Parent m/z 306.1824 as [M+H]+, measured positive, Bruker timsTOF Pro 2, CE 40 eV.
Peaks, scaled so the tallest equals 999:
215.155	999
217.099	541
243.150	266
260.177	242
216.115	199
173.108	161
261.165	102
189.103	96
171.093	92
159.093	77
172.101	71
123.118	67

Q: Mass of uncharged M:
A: 305.1739
Q: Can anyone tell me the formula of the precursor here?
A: C16H24N3O3+
Q: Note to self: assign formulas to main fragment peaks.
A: 260.177 C15H22N3O+; 243.150 C15H19N2O+; 217.099 C12H13N2O2+; 216.115 C12H14N3O+; 215.155 C14H19N2+; 189.103 C11H13N2O+; 173.108 C11H13N2+; 171.093 C11H11N2+
Q: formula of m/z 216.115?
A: C12H14N3O+
Q: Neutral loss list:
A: CH2O2 (formic acid (or H2O + CO)) to 260.177
Q: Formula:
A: C16H23N3O3
Q: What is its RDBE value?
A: 7
Q: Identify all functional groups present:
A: carboxylic acid; amide; aniline nitrogen; pyridine; piperidine
Q: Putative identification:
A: 6-[3-(2-carbamoyl-2,2-dimethylethyl)piperidin-1-yl]pyridine-2-carboxylic acid
Q: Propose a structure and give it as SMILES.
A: CC(C)(CC1CCCN(c2cccc(C(=O)O)n2)C1)C(N)=O
